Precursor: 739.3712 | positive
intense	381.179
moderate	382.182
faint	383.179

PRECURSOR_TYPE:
[2M+Na]+
Composition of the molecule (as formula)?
C20H26N2O4
Product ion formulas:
381.179 C20H26N2NaO4+
Which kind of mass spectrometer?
Bruker timsTOF Pro 2
Energy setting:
20 eV
Collision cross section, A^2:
278.6
